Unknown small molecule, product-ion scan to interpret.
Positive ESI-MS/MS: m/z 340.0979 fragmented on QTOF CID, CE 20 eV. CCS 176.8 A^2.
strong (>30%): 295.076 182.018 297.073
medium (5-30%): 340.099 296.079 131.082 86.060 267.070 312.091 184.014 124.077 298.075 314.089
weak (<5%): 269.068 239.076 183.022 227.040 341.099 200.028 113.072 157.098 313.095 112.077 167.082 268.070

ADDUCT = [M+H]+
FORMULA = C14H15ClFN5O2
NAME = 4-{[1-(3-chloro-4-fluorophenyl)-1H-1,2,3-triazol-4-yl]methyl}morpholine-3-carboxamide
SMILES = NC(=O)C1COCCN1Cc1cn(-c2ccc(F)c(Cl)c2)nn1
